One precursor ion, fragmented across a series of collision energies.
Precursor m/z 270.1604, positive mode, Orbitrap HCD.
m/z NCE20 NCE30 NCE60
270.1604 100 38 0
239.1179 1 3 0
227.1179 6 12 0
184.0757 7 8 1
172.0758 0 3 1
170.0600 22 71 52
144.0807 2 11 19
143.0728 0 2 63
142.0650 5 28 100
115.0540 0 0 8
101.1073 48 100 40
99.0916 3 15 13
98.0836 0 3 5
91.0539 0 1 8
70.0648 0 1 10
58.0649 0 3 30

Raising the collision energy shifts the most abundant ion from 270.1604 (C16H20N3O+) to 142.0650 (C10H8N+).
Question: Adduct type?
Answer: [M+H]+
Question: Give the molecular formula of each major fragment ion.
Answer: 227.1179 C14H15N2O+; 170.0600 C11H8NO+; 144.0807 C10H10N+; 143.0728 C10H9N+; 142.0650 C10H8N+; 101.1073 C5H13N2+; 99.0916 C5H11N2+; 70.0648 C4H8N+
Question: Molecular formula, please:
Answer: C16H19N3O
Question: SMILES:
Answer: CN1CCN(C(=O)Cc2cccc3ncccc23)CC1
